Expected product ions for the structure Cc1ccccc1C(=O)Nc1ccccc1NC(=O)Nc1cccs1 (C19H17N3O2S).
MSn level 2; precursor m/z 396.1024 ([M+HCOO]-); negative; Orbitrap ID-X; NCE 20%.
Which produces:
225.1016 100
251.0808 70
350.0947 5
